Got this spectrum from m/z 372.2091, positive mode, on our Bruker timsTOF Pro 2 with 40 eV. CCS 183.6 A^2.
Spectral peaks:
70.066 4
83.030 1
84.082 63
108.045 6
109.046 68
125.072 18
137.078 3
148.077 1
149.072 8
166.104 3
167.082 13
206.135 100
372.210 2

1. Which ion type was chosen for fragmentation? [M+H]+
2. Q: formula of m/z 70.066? C4H8N+
3. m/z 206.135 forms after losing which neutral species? C8H10N2O2
4. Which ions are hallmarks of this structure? 109.046 = fluorobenzyl, 70.066 = pyrrolinium (proline/pyrrolidine immonium)
5. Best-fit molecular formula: C21H26FN3O2
6. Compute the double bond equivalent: 10
7. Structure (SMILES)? CC(=O)NCc1cc(OC2CCN(CCCc3cccc(F)c3)C2)ccn1
